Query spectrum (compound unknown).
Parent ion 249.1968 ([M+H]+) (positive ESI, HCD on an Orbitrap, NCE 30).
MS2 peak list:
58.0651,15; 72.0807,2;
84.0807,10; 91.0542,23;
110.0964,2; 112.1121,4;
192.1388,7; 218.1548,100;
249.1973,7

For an [M+H]+ ion, the uncharged species has mass 249.1968 - 1.0073 = 248.1895 Da.
Tolerance 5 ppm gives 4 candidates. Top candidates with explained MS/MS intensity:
C12H25FN2O2 -1.9 ppm, 80%
C15H24N2O +2.7 ppm, 100%
C13H29O2P -4.0 ppm, 0%
C14H29ClO -4.7 ppm, 0%
Result: C15H24N2O explains the most MS/MS signal at +2.7 ppm, RDBE 5.
Can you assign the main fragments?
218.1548 C14H20NO+, loss of methylamine (CH5N)
192.1388 C12H18NO+, loss of C3H7N
112.1121 C7H14N+, loss of C8H11NO
91.0542 C7H7+, loss of C8H18N2O; benzyl/tropylium
84.0807 C5H10N+, loss of C10H15NO; tetrahydropyridinium (piperidine type)
58.0651 C3H8N+, loss of C12H17NO
Possible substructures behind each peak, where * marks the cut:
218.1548 *CCN1CCC(OCc2ccccc2)CC1
192.1388 *N1CCC(OCc2ccccc2)CC1
112.1121 *CCN1CCC(*)CC1
91.0542 *Cc1ccccc1
Structure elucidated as CNCCN1CCC(OCc2ccccc2)CC1; its formula is C15H24N2O.
